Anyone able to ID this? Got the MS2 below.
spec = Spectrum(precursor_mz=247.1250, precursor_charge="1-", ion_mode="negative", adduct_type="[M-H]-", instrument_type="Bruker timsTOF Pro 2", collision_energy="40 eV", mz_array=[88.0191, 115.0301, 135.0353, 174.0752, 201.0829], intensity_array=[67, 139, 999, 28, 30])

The [M-H]- assignment implies a neutral mass of 247.1250 + 1.0073 = 248.1323 Da.
Candidates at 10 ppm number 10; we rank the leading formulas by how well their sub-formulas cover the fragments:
C14H17FN2O -0.9 ppm, 98%
C9H20N4O2S +6.4 ppm, 81%
C17H16N2 +3.7 ppm, 16%
Since C14H17FN2O explains more fragment intensity than any rival, it was chosen (-0.9 ppm, RDBE 7).
Main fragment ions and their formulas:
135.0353 C7H4FN2-, loss of C7H12O
115.0301 C7H3N2-, loss of C7H13FO
88.0191 C6H2N-, loss of C8H14FNO
Pretty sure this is N#Cc1c(F)cccc1NC1(CCO)CCCC1 - formula checks out as C14H17FN2O.
